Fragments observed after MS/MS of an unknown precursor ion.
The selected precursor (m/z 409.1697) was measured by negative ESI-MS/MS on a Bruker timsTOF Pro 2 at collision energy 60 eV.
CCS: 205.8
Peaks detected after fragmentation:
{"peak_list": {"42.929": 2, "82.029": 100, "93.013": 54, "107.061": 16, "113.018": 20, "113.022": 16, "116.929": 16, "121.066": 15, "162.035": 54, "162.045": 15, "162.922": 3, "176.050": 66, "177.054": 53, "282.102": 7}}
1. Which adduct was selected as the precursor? [M+HCOO]-
2. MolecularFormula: C18H22F2N4O2
3. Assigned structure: CCC(NC(=O)N1CCOC(c2cnn(C)c2)C1)c1ccc(F)cc1F
